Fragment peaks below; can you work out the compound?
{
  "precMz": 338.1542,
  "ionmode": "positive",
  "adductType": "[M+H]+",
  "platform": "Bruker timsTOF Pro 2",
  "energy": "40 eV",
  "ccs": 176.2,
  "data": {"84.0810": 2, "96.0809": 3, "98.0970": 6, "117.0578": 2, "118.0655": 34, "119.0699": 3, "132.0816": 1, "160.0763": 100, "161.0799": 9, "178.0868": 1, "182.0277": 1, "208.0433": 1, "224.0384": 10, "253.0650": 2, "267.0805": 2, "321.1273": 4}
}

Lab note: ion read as [M+H]+, so M = 338.1542 - 1.0073 = 337.1469 Da.
47 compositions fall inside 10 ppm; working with C16H23N3O3S (+2.7 ppm; RDBE 7).
Interpreting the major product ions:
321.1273 C16H21N2O3S+, loss of ammonia (H3N)
224.0384 C10H10NO3S+, loss of C6H14N2
160.0763 C10H10NO+, loss of C6H14N2O2S
118.0655 C8H8N+, loss of C8H16N2O3S
98.0970 C6H12N+, loss of C10H12N2O3S
Annotation: CC(=O)N1CCc2ccc(S(=O)(=O)N3CCCCC3CN)cc21, C16H23N3O3S
